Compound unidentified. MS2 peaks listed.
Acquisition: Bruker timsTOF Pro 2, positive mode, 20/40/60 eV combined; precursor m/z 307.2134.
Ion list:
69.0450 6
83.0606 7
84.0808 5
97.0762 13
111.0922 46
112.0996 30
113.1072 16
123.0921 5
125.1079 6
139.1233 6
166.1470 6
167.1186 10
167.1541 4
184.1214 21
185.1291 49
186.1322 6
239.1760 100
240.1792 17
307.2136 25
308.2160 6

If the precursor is [M+H]+, then M = 307.2134 - 1.0073 = 306.2061 Da.
Taking C16H26N4O2 from the 11 candidates at 10 ppm (+1.8 ppm error, RDBE 6).
Fragment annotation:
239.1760 C13H23N2O2+, loss of C3H4N2
185.1291 C9H17N2O2+, loss of C7H10N2
184.1214 C9H16N2O2+, loss of C7H11N2
167.1186 C9H15N2O+, loss of C7H12N2O
113.1072 C6H13N2+, loss of C10H14N2O2
112.0996 C6H12N2+, loss of C10H15N2O2
111.0922 C6H11N2+, loss of C10H16N2O2
97.0762 C5H9N2+, loss of C11H18N2O2
83.0606 C4H7N2+, loss of C12H20N2O2
Our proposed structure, CCN1CCN(C(=O)C(C)OCC2CC2)CC1c1ncc[nH]1, matches the formula C16H26N4O2.
